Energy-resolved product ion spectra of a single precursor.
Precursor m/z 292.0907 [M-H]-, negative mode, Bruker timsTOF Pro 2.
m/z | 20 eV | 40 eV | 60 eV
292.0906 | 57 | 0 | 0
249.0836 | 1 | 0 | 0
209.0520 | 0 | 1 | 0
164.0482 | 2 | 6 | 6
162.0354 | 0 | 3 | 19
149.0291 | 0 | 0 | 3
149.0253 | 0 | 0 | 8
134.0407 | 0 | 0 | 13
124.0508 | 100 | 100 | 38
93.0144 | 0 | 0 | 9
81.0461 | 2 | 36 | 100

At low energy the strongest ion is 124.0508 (C5H6N3O-), but at high energy 81.0461 (C4H5N2-) outgrows it.
1. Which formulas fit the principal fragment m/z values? 134.0407 C8H5FN-; 124.0508 C5H6N3O-; 81.0461 C4H5N2-
2. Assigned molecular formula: C14H13F2N3O2
3. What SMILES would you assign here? Cc1cc(NC(=O)CCc2cc(F)ccc2F)nc(=O)[nH]1
